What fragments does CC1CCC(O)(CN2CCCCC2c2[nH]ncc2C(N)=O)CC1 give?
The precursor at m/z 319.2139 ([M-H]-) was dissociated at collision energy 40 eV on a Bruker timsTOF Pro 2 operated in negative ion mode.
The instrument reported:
strong (>30%): 164.120 [C9H14N3-] 193.110 [C9H13N4O-] 207.125 [C10H15N4O-] 258.198 [C16H24N3-] 276.209 [C16H26N3O-] 319.214 [C17H27N4O2-]
medium (5-30%): 110.036 [C4H4N3O-] 121.077 [C7H9N2-] 133.077 [C8H9N2-] 150.103 [C8H12N3-] 176.083 [C9H10N3O-] 301.203 [C17H25N4O-]
